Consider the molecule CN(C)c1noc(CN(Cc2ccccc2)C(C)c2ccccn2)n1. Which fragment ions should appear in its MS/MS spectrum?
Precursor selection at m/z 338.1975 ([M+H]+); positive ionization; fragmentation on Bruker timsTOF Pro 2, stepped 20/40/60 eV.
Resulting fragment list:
    peak_mz  Height [%]       label
   225.1397         100   C15H17N2+
   106.0659          88      C7H8N+
    91.0549          61       C7H7+
   338.1980          14  C19H24N5O+
    78.0349           9      C5H4N+
   120.0815           5     C8H10N+
   232.1324           4  C12H16N4O+
   135.0924           3    C8H11N2+
   233.1403           3  C12H17N4O+
CCS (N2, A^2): 178.7
